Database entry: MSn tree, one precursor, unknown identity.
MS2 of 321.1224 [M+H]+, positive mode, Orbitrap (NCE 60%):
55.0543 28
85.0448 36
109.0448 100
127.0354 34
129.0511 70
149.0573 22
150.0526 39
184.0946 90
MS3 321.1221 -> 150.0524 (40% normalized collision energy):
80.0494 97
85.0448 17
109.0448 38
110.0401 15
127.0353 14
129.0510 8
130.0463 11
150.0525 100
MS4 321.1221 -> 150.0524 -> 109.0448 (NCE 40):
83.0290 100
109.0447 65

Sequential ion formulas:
C14H17F4N2O2+ -(C8H10FNO2)-> C6H7F3N+
Deduce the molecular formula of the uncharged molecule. C14H16F4N2O2. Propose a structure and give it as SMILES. O=C(Nc1cccc(F)c1)N1CCC(C(O)C(F)(F)F)CC1.
